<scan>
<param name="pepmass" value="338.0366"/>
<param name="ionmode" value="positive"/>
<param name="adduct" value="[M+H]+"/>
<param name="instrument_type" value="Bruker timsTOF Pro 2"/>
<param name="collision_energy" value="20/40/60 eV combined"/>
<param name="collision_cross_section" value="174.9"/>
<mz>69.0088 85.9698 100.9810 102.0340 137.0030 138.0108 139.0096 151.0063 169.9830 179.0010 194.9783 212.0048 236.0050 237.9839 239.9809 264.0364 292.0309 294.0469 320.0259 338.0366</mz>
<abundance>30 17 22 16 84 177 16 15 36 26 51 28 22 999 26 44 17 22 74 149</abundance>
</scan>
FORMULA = C14H12ClN3O3S
SMILES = O=C(O)C1(C(=O)Nc2nnc(-c3ccccc3Cl)s2)CCC1
NAME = 1-{[5-(2-chlorophenyl)-1,3,4-thiadiazol-2-yl]carbamoyl}cyclobutane-1-carboxylic acid
